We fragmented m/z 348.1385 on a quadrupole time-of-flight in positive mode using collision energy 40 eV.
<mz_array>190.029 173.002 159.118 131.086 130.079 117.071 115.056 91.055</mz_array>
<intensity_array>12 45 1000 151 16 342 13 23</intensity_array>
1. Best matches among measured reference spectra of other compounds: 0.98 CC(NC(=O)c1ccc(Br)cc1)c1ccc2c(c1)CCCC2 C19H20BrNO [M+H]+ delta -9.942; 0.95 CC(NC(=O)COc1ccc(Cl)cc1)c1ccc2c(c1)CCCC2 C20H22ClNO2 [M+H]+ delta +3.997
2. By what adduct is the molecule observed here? [M+H]+
3. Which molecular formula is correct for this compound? C17H21N3O3S
4. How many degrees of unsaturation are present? 9
5. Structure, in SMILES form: c1cc(C(C)NC(=O)CS(=O)(=O)c2ncc[nH]2)cc2c1CCCC2
